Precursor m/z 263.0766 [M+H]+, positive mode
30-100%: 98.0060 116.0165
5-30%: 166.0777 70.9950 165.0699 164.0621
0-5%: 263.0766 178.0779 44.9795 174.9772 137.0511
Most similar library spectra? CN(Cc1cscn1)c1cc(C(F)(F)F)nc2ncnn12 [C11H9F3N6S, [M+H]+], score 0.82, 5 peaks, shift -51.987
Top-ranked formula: C12H11FN4S
Precursor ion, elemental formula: C12H12FN4S+
What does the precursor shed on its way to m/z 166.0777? C4H3NS
Top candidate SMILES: Cn1c(NCc2cscn2)nc2c(F)cccc21
Instrument: Orbitrap ID-X
Collision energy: NCE 45%
